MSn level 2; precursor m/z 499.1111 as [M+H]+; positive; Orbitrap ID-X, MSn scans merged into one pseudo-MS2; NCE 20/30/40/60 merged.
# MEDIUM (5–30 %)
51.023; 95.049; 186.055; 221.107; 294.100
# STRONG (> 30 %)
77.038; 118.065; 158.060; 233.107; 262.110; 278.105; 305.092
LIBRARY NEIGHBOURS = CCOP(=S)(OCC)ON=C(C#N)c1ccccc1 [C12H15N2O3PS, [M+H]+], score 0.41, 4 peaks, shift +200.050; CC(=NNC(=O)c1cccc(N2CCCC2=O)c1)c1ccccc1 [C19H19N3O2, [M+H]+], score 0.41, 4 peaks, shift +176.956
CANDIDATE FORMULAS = C17H27ClF3O9P (+1.0 ppm), C23H22N4O5S2 (+1.3 ppm), C21H29Cl2FO6S (-1.5 ppm), C18H26Cl2F5N2O2P (+1.8 ppm), C14H25F2N2O13P (-4.8 ppm); 258 CHNOPSFCl formulas within 5 ppm
FORMULA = C23H22N4O5S2
SMILES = c1cc(S(=O)(=O)Nc2nccs2)ccc1NC1=CC(C)(C(=O)OCC)N(c2ccccc2)C1=O
